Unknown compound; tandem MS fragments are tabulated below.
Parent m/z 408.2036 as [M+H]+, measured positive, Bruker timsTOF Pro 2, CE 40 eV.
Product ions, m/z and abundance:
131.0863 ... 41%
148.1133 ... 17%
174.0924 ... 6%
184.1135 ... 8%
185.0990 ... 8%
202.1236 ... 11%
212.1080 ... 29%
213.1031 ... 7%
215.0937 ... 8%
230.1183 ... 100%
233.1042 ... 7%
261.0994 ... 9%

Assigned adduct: [M+H]+. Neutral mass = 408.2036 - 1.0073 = 407.1963 Da.
Entry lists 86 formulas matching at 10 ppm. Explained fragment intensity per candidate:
C19H26FN5O4 -1.4 ppm, 100%
C22H25N5O3 +1.4 ppm, 100%
C17H26ClN9O +3.5 ppm, 100%
Result: C22H25N5O3 (+1.4 ppm, RDBE 13). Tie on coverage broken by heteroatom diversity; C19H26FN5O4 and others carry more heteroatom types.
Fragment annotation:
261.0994 C12H13N4O3+, loss of C10H13N
230.1183 C14H16NO2+, loss of C8H10N4O
215.0937 C11H11N4O+, loss of C11H15NO2
212.1080 C14H14NO+, loss of C8H12N4O2
202.1236 C13H16NO+, loss of C9H10N4O2
185.0990 C13H13O+, loss of C9H13N5O2
184.1135 C13H14N+, loss of C9H12N4O3
148.1133 C10H14N+, loss of C12H12N4O3
131.0863 C10H11+, loss of C12H15N5O3
For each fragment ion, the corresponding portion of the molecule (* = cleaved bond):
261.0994 *C(=O)CCC(=O)Nc1ccc2c(n1)n(C)c(=O)n2C
230.1183 *C(=O)CCC(=O)N1CCc2cccc(C)c2C1
202.1236 *CCC(=O)N1CCc2cccc(C)c2C1
148.1133 *N1CCc2cccc(C)c2C1
The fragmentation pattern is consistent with C1CN(C(=O)CCC(=O)Nc2ccc3c(n2)n(C)c(=O)n3C)Cc2c(C)cccc21, formula C22H25N5O3.
